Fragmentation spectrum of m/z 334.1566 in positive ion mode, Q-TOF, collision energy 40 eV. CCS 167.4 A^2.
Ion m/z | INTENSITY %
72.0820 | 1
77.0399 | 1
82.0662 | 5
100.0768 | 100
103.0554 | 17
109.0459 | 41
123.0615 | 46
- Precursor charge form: [M+H]+
- Formula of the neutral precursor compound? C17H20FN3O3
- Composition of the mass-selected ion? C17H21FN3O3+
- Which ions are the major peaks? 123.0615 C8H8F+; 109.0459 C7H6F+; 100.0768 C5H10NO+
- Anyone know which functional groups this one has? amide, benzene ring, morpholine, aryl fluoride
- Best-matching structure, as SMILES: C1CN(C(=O)CCc2ccc(F)cc2)C(c2nc(C)no2)C(C)O1
